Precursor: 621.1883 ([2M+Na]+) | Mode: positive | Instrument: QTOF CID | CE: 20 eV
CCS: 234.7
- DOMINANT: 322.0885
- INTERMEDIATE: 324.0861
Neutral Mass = 299.0991
Formula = C14H18FNO3S
